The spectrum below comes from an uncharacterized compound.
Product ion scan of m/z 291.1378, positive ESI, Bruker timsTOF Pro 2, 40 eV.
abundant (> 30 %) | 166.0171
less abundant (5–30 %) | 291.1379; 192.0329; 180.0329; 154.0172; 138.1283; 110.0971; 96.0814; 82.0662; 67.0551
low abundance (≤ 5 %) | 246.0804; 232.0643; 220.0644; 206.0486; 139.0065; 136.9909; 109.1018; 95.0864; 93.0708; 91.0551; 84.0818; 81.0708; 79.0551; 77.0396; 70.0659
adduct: [M+H]+
formula: C15H19ClN4
groups: secondary amine; aniline nitrogen; nitrile; pyridine; piperidine; pyrrolidine; aryl chloride
name: 5-chloro-6-[3-(pyrrolidin-3-yl)piperidin-1-yl]pyridine-3-carbonitrile
smiles: C1CCN(c2ncc(C#N)cc2Cl)CC1C1CCNC1
